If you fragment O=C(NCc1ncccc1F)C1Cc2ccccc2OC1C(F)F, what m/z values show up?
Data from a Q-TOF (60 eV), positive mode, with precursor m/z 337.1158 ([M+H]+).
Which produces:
<peaks>
77.040   7
83.030   23 <C2H5F2O+>
90.036   8
91.055   13
98.041   8
103.055   8
104.062   6 <C8H8+>
105.071   6
109.046   46 <C4H7F2O+>
110.041   100 <C3H6F2NO+>
115.055   97
127.037   19
131.050   41
132.058   34
133.046   16 <C6H7F2O+>
135.061   39
145.046   14
155.068   7
163.056   26
183.062   7
</peaks>
